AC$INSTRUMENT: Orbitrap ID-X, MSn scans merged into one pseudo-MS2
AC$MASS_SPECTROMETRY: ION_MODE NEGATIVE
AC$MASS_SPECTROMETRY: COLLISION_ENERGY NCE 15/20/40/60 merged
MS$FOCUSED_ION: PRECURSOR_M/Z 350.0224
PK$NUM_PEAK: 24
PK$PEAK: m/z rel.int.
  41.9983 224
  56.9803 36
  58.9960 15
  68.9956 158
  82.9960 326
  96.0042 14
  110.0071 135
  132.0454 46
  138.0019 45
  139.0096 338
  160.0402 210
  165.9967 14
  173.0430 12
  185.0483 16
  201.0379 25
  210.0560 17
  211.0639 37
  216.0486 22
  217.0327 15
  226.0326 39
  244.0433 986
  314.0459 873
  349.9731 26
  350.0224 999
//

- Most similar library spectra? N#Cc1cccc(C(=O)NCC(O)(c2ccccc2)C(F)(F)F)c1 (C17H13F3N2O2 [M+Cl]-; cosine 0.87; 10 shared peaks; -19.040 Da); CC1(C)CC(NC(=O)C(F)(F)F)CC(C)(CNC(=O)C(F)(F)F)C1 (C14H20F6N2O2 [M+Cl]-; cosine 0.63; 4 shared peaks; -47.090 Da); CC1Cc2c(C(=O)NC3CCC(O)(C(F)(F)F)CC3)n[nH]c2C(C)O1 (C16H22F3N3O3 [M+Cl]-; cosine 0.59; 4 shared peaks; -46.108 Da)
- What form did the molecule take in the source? [M+Cl]-
- Possible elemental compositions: C14H12F3NO2S (-3.4 ppm), C20H10FNS (+3.8 ppm), C11H14Cl2F3N3 (+4.2 ppm); 34 CHNOPSFCl formulas within 5 ppm
- Provide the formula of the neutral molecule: C14H12F3NO2S
- Characteristic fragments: 41.9983 = cyanate
- Tentative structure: O=C(NCC(O)(c1ccccc1)C(F)(F)F)c1ccsc1
